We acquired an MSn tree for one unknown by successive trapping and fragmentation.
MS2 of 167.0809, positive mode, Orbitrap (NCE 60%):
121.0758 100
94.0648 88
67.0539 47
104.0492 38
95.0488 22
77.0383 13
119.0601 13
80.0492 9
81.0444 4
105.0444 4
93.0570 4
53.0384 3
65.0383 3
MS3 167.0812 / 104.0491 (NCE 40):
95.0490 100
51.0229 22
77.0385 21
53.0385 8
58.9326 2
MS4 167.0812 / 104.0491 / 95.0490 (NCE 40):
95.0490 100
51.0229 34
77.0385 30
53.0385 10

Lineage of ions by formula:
C8H11N2O2+, minus CH5NO2 gives C7H6N+
1. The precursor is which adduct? [M+H]+
2. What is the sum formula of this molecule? C8H10N2O2
3. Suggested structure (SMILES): O=C(O)C1CCCc2[nH]cnc21
